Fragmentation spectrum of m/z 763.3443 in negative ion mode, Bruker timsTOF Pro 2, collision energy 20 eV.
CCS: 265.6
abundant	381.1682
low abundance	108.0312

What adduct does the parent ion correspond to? [2M-H]-. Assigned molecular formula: C19H22N6O3. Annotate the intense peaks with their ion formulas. 381.1682 C19H21N6O3-. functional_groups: amide; methoxy; benzene ring; piperidine. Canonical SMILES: COc1cccc(C2CCN(C(=O)CCc3nc(-c4nnc[nH]4)no3)CC2)c1.
